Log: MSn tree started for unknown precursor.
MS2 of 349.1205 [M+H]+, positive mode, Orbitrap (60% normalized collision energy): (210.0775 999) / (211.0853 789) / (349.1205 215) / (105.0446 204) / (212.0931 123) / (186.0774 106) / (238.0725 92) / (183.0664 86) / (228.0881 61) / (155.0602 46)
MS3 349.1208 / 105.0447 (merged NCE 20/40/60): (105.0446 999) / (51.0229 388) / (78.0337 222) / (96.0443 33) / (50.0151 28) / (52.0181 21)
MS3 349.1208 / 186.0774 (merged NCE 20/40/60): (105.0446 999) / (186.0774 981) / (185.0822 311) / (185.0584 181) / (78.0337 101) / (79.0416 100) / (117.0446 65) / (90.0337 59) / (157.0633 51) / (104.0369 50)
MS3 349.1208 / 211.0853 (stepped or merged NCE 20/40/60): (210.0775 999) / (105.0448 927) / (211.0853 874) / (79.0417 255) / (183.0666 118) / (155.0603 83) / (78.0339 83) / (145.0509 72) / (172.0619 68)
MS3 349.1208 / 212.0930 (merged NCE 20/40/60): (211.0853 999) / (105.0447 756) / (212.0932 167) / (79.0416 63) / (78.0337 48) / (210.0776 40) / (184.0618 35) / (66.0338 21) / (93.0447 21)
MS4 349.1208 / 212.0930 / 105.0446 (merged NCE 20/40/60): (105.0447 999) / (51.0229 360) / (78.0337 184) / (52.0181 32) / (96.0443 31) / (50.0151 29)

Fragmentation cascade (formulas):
C18H14FN6O+, minus C7H5FNO gives C11H9N5+
C18H14FN6O+, minus C7H4FNO gives C11H10N5+
Q: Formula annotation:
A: C18H13FN6O
Q: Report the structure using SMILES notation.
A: Cc1c(C(=O)Nc2ccc(F)cc2)cnc2nc(-c3cccnc3)nn12
